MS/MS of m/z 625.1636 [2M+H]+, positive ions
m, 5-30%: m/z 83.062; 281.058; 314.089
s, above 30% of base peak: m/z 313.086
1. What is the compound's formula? C13H16N2O5S
2. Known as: methyl 4-methyl-3-[(3-methyl-4-oxoimidazolidin-1-yl)sulfonyl]benzoate
3. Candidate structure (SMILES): C1C(=O)N(C)CN1S(=O)(=O)c1cc(C(=O)OC)ccc1C
4. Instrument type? Bruker timsTOF Pro 2
5. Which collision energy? 20 eV
6. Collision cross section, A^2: 227.3
